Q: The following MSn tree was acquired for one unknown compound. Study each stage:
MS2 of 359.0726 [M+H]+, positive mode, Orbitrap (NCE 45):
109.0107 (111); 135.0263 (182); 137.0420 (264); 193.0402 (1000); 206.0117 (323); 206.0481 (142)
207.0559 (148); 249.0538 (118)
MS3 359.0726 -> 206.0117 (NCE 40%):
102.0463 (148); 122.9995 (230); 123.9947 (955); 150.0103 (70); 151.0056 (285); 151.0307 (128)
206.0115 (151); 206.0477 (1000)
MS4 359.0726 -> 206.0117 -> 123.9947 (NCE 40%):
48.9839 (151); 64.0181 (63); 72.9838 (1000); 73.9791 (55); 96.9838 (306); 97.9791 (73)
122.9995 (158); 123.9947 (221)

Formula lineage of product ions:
C17H16ClN4OS+ -(C8H11NS)-> C9H5ClN3O+ -(C3H2N2O)-> C6H3ClN+
1. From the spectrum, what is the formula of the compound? C17H15ClN4OS
2. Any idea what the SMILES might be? O=C(NCCSc1ccccc1)c1cc(-n2cnnc2)ccc1Cl
